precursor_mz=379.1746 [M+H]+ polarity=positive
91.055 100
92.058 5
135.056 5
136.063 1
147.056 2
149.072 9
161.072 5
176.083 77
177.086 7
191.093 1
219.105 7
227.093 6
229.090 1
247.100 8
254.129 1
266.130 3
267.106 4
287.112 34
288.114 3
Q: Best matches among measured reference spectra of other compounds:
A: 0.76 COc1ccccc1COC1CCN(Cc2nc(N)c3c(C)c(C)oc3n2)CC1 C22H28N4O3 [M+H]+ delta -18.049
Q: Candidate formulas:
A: C19H21F3N4O (+1.5 ppm), C20H30Cl2F2 (-5.1 ppm), C10H27FN6O6S (-6.2 ppm); 87 CHNOPSFCl formulas within 10 ppm
Q: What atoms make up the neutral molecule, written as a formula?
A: C19H21F3N4O
Q: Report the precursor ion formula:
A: C19H22F3N4O+
Q: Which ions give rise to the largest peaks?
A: 287.112 C12H14F3N4O+, 267.106 C12H13F2N4O+, 247.100 C12H12FN4O+, 176.083 C9H10N3O+, 161.072 C9H9N2O+, 149.072 C8H9N2O+, 91.055 C7H7+
Q: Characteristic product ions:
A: 91.055 = benzyl/tropylium
Q: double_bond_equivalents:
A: 10
Q: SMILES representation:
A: Cc1oc2nc(CN(CCC(F)(F)F)Cc3ccccc3)nc(N)c2c1C
Q: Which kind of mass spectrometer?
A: Bruker timsTOF Pro 2
Q: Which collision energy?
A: 40 eV
Q: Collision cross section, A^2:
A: 185.8
